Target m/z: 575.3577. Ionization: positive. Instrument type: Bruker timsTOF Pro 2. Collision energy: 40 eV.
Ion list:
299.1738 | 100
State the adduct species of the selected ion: [2M+Na]+. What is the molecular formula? C16H24N2O2. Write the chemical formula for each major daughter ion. 299.1738 C16H24N2NaO2+.
